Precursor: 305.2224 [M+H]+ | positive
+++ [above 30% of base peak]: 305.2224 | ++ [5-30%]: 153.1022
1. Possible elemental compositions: C18H28N2O2 (+0.1 ppm), C11H28N8S (-2.1 ppm), C13H29ClN6 (+3.0 ppm), C15H29FN2O3 (-3.6 ppm)
2. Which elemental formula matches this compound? C18H28N2O2
3. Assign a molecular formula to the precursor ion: C18H29N2O2+
4. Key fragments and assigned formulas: 153.1022 C8H13N2O+
5. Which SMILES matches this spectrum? C1CC(c2cnco2)CCN1C(=O)CCC1CCCCCC1
6. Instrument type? Orbitrap ID-X
7. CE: NCE 20
